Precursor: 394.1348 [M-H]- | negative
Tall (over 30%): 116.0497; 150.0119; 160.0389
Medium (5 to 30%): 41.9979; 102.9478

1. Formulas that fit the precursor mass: C20H18F5N3 (0.0 ppm), C20H21N5O2S (+1.2 ppm), C16H26FNO7S (+1.7 ppm), C15H25NO11 (-1.7 ppm), C11H27ClFN5O5S (+3.9 ppm); 63 CHNOPSFCl formulas within 5 ppm
2. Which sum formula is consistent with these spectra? C20H21N5O2S
3. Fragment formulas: 41.9979 CNO-
4. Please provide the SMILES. O=C(CNC(=O)c1ccccc1)NC1CCN(c2nc3cccnc3s2)CC1
5. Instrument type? Orbitrap ID-X
6. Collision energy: NCE 60
